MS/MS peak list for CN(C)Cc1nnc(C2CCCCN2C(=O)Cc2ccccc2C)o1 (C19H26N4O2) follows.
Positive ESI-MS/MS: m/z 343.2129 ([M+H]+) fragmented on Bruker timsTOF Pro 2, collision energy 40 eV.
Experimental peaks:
High, above 30% of base peak: m/z 84.0816
Mid, 5-30%: m/z 109.0765 / 105.0703
CCS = 175.4
